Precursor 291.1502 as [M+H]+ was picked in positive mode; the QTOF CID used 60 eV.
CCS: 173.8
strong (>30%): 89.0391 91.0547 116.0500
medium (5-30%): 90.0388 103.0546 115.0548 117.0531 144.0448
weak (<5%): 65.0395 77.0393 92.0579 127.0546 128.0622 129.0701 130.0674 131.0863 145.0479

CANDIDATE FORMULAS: C16H19FN2O2 (-0.5 ppm), C7H21F2N6O2P (-0.8 ppm), C19H18N2O (+3.5 ppm), C9H16F2N8O (+4.9 ppm), C15H24ClFO2 (-6.8 ppm); 21 CHNOPSFCl formulas within 10 ppm
FORMULA: C19H18N2O
DIAGNOSTIC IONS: 91.0547 = benzyl/tropylium, 77.0393 = phenyl
RDBE: 12
SMILES: Cc1c(C#N)cccc1C(=O)N1CCC(c2ccccc2)C1
NAME: 2-methyl-3-(3-phenylpyrrolidine-1-carbonyl)benzonitrile
